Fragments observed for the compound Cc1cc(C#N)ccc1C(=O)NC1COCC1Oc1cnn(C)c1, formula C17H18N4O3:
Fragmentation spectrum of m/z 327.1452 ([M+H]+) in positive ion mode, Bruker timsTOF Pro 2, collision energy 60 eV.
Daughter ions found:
89.039 591 C7H5+
90.034 37
99.056 39 C4H7N2O+
116.050 999 C8H6N+
144.045 174 C9H6NO+
Collision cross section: 185.1
